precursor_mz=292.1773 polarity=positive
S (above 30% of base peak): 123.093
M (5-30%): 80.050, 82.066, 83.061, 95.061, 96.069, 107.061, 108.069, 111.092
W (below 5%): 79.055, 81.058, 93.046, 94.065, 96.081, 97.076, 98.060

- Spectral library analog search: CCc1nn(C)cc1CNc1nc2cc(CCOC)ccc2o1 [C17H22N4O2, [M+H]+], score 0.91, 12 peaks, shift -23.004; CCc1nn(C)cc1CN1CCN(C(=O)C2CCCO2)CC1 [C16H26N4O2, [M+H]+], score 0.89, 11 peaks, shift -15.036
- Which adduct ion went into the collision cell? [M+H]+
- Which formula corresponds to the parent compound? C14H21N5O2
- Any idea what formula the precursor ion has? C14H22N5O2+
- What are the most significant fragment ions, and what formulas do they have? 123.093 C7H11N2+; 95.061 C5H7N2+; 83.061 C4H7N2+
- Name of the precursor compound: 4-[(3-ethyl-1-methyl-1H-pyrazol-4-yl)methyl]-3-(3-methyl-1,2,4-oxadiazol-5-yl)morpholine
- Inferred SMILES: CCc1nn(C)cc1CN1CCOCC1c1nc(C)no1
- Which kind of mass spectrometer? Bruker timsTOF Pro 2
- Collision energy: 60 eV
- Collision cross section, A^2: 164.3
